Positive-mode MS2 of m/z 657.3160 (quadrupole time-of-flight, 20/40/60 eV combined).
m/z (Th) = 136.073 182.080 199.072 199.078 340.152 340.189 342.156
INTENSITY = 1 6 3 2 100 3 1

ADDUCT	[2M+Na]+
FORMULA	C18H23NO4
PRECURSOR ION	C36H46N2NaO8+
RDBE	8
GROUPS	carboxylic acid, amide, benzene ring
NAME	2-{1-[2-(2-methylphenyl)cyclopropyl]-N-(oxan-4-yl)formamido}acetic acid
SMILES	O1CCC(N(CC(=O)O)C(=O)C2CC2c2ccccc2C)CC1
